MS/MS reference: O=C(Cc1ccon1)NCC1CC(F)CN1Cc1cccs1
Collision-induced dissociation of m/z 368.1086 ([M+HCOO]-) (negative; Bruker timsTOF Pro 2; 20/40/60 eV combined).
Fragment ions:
109.041 22 C5H5N2O-
302.097 369 C15H16N3O2S-
322.103 999 C15H17FN3O2S-
Collision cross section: 184.6
